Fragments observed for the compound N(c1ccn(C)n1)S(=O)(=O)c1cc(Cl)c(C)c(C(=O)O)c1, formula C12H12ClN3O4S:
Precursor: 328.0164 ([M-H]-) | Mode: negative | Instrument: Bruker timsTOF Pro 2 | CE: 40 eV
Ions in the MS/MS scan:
S [over 30%]	81.0332 96.0566 [C4H6N3-] 184.0888 248.0501 [C11H10N3O2S-]
M [5 to 30%]	156.0692 160.0187 [C4H6N3O2S-] 169.0648 188.9782 [C7H6ClO2S-]
